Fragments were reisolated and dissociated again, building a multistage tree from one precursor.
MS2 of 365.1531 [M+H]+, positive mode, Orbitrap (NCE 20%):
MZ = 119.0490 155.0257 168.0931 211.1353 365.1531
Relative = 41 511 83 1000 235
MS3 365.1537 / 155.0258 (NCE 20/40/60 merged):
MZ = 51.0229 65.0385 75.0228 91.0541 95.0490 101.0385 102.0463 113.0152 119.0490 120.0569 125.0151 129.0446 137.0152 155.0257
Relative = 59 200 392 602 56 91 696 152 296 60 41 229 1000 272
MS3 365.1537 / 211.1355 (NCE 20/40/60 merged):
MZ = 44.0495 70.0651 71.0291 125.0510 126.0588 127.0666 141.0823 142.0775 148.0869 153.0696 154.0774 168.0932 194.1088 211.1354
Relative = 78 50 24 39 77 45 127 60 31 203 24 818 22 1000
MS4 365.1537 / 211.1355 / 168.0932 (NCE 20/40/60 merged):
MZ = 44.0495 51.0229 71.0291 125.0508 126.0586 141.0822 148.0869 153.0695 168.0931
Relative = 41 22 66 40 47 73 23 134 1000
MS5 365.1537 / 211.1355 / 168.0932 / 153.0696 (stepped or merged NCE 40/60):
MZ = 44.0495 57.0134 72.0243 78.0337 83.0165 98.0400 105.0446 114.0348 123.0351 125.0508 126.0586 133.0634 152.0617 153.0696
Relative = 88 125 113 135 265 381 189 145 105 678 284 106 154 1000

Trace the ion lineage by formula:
C18H23ClFN4O+, minus C10H15FN4 gives C8H8ClO+
C18H23ClFN4O+, minus C8H7ClO gives C10H16FN4+, minus C2H5N gives C8H11FN3+, minus CH3 gives C7H8FN3+
What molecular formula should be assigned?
C18H22ClFN4O
What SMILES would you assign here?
CCc1ncnc(N2CCN(C(CO)c3ccc(Cl)cc3)CC2)c1F
